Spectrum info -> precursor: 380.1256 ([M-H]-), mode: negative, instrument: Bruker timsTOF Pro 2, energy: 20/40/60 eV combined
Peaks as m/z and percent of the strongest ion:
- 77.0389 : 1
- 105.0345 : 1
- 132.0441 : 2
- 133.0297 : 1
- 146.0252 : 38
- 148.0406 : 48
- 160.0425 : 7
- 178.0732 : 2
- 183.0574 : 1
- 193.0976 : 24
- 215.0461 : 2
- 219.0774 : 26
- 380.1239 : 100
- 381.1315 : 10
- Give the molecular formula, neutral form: C20H19N3O5
- Write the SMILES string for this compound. COc1ccc(C)cc1NC(=O)CNC(=O)CN1C(=O)c2ccccc2C1=O
